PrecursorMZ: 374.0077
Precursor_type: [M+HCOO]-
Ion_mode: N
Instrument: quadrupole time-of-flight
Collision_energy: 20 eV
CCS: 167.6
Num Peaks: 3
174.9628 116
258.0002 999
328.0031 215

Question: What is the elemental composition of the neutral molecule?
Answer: C11H11ClF3NO3S
Question: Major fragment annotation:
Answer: 328.0031 C11H10ClF3NO3S-; 258.0002 C10H9ClNO3S-; 174.9628 C6H4ClO2S-
Question: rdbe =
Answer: 5
Question: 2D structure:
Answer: O=S(=O)(c1cccc(Cl)c1)N1CCC(O)(C(F)(F)F)C1
